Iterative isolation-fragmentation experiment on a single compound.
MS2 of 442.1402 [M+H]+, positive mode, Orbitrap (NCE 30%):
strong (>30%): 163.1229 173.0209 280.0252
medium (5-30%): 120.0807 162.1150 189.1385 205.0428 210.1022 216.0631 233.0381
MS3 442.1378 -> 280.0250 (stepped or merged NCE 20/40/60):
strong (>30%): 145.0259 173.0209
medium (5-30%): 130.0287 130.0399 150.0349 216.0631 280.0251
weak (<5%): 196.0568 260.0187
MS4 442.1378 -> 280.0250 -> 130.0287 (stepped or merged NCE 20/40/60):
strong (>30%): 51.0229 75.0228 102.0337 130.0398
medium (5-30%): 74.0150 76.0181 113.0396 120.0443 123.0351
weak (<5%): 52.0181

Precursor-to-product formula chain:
C20H23F3N3O3S+ -(C10H14N2)-> C10H9F3NO3S+ -(C2H5F3O2S)-> C8H4NO+
Question: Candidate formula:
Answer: C20H22F3N3O3S
Question: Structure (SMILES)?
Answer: O=C(NCCS(=O)(=O)N1CCN(c2ccccc2)CC1)c1ccccc1C(F)(F)F
